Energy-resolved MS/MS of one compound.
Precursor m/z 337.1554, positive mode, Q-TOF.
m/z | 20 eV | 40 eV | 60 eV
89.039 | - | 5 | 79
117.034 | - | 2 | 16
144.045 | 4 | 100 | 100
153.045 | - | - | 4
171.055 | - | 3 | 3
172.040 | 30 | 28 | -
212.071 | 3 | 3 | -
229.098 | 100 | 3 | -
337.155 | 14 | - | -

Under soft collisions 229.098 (C13H13N2O2+) leads; under hard collisions 144.045 (C9H6NO+) leads.
1. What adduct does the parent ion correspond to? [M+H]+
2. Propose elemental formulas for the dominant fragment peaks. 229.098 C13H13N2O2+; 172.040 C10H6NO2+; 144.045 C9H6NO+; 117.034 C8H5O+; 89.039 C7H5+
3. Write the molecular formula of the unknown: C20H20N2O3
4. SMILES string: Cc1cccc(OC(C)CNC(=O)c2cc3ccccc3c(=O)[nH]2)c1
